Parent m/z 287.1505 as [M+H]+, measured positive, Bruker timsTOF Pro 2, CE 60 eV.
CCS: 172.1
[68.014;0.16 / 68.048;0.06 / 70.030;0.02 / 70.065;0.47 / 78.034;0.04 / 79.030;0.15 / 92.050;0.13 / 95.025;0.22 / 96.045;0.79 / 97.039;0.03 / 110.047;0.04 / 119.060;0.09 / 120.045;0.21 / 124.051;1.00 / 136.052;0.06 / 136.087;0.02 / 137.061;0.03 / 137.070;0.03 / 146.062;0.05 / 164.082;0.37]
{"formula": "C15H18N4O2", "fragments": "164.082 C8H10N3O+; 124.051 C5H6N3O+; 96.045 C5H6NO+; 95.025 C4H3N2O+; 70.065 C4H8N+", "diagnostic_ions": "70.065 = pyrrolinium (proline/pyrrolidine immonium)", "smiles": "CCOc1cc(N2CCC(Oc3ccncc3)C2)ncn1"}
